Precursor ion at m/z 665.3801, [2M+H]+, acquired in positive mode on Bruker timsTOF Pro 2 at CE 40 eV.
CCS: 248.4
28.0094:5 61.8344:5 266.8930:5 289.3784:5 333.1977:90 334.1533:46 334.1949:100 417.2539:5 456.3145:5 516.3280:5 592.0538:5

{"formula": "C17H24N4O3", "rdbe": "8"}
